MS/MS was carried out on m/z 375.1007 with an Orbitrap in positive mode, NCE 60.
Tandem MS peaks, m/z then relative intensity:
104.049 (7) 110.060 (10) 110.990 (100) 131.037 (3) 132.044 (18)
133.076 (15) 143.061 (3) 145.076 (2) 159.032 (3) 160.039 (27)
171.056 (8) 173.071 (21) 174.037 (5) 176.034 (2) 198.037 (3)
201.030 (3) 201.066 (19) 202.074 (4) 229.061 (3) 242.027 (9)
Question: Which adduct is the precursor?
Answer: [M+H]+
Question: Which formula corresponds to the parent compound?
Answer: C18H18N2O5S
Question: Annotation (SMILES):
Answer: O=C(C1=C(O)C(=O)N(CCOCCO)C1c1ccccn1)c1cccs1
